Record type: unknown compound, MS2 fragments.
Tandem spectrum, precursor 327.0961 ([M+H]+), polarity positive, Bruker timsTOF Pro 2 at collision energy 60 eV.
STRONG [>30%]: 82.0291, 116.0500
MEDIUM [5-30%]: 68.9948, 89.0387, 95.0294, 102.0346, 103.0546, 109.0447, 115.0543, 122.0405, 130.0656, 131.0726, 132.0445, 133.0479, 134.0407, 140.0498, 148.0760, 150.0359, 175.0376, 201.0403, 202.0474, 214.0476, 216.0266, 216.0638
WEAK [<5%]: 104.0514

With [M+H]+ as the ion type, we get M = 327.0961 - 1.0073 = 326.0888.
Of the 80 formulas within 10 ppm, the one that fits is C15H13F3N2O3 (+3.1 ppm, RDBE 9).
Given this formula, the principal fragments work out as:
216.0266 C9H5F3NO2+, loss of C6H9NO
131.0726 C9H9N+, loss of C6H5F3NO3
130.0656 C9H8N+, loss of C6H6F3NO3
116.0500 C8H6N+, loss of C7H8F3NO3
82.0291 C4H4NO+, loss of C11H10F3NO2
Cleaved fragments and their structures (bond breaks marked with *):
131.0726 *c1ccc2c(c1)CCCN2*
130.0656 *c1ccc2c(c1)CCCN2*
82.0291 *c1cc(C)no1
Everything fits Cc1cc(C(=O)N2CCCc3cc(OC(F)(F)F)ccc32)on1, a C15H13F3N2O3 molecule.
